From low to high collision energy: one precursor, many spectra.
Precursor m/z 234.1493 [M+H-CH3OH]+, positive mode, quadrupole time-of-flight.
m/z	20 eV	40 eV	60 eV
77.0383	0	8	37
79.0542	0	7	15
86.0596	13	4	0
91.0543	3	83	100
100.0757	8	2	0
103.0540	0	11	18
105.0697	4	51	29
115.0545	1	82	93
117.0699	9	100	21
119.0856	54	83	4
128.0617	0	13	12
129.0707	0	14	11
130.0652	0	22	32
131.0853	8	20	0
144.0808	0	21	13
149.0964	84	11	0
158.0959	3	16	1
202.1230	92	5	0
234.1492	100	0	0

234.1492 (C14H20NO2+) dominates at low energy and 91.0543 (C7H7+) at high energy.
Interpreted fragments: 202.1230 C13H16NO+, 158.0959 C11H12N+, 149.0964 C10H13O+, 144.0808 C10H10N+, 131.0853 C10H11+, 130.0652 C9H8N+, 129.0707 C10H9+, 128.0617 C10H8+
Which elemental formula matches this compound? C15H23NO3
Can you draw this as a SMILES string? COC(CN1CCOC(c2ccccc2C)C1)OC
